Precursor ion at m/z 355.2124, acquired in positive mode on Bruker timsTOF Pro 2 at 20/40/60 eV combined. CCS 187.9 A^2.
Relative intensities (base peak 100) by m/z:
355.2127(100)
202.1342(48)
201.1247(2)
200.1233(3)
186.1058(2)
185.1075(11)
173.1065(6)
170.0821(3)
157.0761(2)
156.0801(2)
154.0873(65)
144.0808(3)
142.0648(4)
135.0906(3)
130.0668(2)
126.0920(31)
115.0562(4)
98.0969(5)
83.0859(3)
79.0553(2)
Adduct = [M+H]+
Formula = C20H26N4O2
Smiles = CN(C)c1cc(CNC(=O)CC2CCCCNC2=O)c2ccccc2n1
Name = N-{[2-(dimethylamino)quinolin-4-yl]methyl}-2-(2-oxoazepan-3-yl)acetamide
